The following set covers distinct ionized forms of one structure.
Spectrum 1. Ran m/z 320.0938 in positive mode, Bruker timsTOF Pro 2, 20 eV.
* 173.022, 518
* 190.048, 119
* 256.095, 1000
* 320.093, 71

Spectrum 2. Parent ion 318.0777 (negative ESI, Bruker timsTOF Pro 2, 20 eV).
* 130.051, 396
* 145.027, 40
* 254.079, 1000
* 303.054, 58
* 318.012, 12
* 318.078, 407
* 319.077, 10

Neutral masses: 319.0865 from 320.0938 as [M+H]+, 319.0850 from 318.0777 as [M-H]-.
Question: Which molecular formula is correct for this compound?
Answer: C14H16F3NO2S
Question: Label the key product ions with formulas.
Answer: from the [M+H]+ precursor, 256.095 C13H13F3NO+, 190.048 C8H7F3NO+, 173.022 C8H4F3O+
Question: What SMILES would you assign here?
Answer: CS(=O)C1(CNC(=O)c2cccc(C(F)(F)F)c2)CCC1
Question: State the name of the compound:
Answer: N-[(1-methanesulfinylcyclobutyl)methyl]-3-(trifluoromethyl)benzamide
